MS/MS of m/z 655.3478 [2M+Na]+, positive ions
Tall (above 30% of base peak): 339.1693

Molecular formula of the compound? C18H24N2O3
Which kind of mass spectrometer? Bruker timsTOF Pro 2
Energy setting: stepped 20/40/60 eV
CCS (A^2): 265.1
